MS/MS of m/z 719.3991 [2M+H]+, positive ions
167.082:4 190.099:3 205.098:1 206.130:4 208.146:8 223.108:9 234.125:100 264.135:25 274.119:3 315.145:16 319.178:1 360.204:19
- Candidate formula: C18H25N5O3
- SMILES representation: CCc1onc(C)c1NC(=O)C1CC(=O)N(CC)C1c1cnn(C)c1C
- Instrument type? Bruker timsTOF Pro 2
- Collision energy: 40 eV
- Collision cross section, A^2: 261.8
